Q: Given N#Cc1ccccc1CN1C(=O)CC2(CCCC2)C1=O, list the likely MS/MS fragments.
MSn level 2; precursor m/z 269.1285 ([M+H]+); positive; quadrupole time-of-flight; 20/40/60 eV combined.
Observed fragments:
Abundant [> 30 %] | 116.0504 [C8H6N+] / 133.0770 [C8H9N2+] / 241.1345 [C15H17N2O+]
Less abundant [5–30 %] | 79.0546 [C6H7+] / 81.0704 [C6H9+] / 89.0392 [C7H5+] / 109.0658 [C7H9O+] / 159.0560 [C9H7N2O+] / 269.1292 [C16H17N2O2+]
CCS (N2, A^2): 157.9
